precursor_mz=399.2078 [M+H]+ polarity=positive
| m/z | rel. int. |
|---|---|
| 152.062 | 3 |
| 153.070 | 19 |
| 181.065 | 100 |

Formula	C26H26N2O2
Fragments	181.065 C13H9O+, 153.070 C12H9+
Name	N-benzyl-1-{[1,1'-biphenyl]-2-carbonyl}piperidine-4-carboxamide
Smiles	O=C(NCc1ccccc1)C1CCN(C(=O)c2ccccc2-c2ccccc2)CC1
Instrument	Bruker timsTOF Pro 2
Collision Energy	40 eV
Ccs	200.1
